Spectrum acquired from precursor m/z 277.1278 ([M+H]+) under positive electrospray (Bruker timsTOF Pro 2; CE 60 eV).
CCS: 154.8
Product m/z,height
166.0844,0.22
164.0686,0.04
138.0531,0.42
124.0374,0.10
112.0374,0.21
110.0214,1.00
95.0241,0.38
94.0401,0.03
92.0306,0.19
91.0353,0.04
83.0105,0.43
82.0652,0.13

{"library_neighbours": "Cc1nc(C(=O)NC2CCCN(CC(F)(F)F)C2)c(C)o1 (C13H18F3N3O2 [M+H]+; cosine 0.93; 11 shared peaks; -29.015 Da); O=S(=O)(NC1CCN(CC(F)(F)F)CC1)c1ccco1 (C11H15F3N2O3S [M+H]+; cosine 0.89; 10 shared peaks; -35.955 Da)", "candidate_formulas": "C8H16F4N4O2 (-1.5 ppm), C11H15F3N4O (+2.6 ppm), C9H20F3N2O2P (-3.4 ppm); 19 CHNOPSFCl formulas within 10 ppm", "formula": "C11H15F3N4O", "smiles": "O=C(NC1CCCN(CC(F)(F)F)C1)c1cc[nH]n1"}
